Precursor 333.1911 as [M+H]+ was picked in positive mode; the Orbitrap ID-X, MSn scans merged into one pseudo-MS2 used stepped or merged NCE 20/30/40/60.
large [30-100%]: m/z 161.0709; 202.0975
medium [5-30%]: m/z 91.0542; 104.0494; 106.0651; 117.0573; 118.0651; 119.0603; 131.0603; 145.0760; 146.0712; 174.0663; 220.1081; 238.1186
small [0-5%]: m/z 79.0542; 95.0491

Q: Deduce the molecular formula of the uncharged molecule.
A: C17H24N4O3
Q: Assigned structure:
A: CC(=O)NCC1CCn2ncc(C(=O)N3CCOCC34CC4)c2C1
